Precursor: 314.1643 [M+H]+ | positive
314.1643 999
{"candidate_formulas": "C13H23N5O2S (-0.7 ppm), C13H20F5N3 (-2.3 ppm), C12H27NO6S (+3.6 ppm), C10H24FN5O3S (-4.4 ppm); 14 CHNOPSFCl formulas within 5 ppm", "formula": "C13H23N5O2S", "instrument": "Orbitrap ID-X", "collision_energy": "NCE 20"}
